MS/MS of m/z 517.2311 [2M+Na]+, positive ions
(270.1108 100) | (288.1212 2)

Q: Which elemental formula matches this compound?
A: C14H17NO3
Q: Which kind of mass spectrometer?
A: Bruker timsTOF Pro 2
Q: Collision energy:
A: 20 eV
Q: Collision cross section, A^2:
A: 285.0
